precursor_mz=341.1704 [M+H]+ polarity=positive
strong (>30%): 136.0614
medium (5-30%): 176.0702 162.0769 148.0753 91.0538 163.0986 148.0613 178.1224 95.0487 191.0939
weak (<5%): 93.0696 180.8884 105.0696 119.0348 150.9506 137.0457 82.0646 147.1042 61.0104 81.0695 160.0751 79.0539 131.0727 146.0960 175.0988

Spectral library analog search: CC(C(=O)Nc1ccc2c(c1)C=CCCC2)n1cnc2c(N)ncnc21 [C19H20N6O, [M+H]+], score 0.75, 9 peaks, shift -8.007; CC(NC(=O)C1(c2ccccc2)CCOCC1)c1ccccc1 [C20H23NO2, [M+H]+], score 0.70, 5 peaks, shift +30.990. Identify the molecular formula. C17H20N6O2. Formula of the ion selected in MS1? C17H21N6O2+. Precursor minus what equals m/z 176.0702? C7H11N5. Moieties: amide; methoxy; benzene ring; imidazole; pyrimidine. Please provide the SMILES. c12ncnc(N)c1ncn2C(C)C(=O)Nc1ccc(C)c(OC)c1C. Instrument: Orbitrap ID-X. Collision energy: 60% (normalized).
